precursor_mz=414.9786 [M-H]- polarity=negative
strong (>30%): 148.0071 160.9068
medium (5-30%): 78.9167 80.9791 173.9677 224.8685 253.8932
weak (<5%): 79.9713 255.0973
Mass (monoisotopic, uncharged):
415.9864
Anyone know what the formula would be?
C15H17BrN2O3S2
Can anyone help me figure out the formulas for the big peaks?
224.8685 C4H2BrO2S2-, 173.9677 C5H4NO2S2-, 160.9068 C4H2BrS-, 80.9791 C4HS-, 79.9713 C4S-
Compound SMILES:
CCc1ccccc1NC(=O)CN(C)S(=O)(=O)c1ccc(Br)s1
Record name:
N-(2-ethylphenyl)-2-(N-methyl-5-bromothiophene-2-sulfonamido)acetamide
MS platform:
Bruker timsTOF Pro 2
Which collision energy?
40 eV
Collision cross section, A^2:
182.3
